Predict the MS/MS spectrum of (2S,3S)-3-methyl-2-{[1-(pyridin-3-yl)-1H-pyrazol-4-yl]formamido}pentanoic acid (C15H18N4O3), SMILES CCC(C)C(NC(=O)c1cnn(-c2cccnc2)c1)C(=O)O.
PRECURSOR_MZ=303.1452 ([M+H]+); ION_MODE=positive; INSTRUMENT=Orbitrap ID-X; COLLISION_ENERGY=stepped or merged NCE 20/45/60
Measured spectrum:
79.0416: 6% C5H5N+
105.0447: 9%
121.0396: 8%
144.0557: 7% C8H6N3+
145.0397: 53%
145.0634: 25% C8H7N3+
172.0507: 35% C9H6N3O+
189.0773: 18% C9H9N4O+
190.0613: 10% C9H8N3O2+
257.1400: 30% C14H17N4O+
259.1557: 6% C14H19N4O+
303.1451: 100% C15H19N4O3+
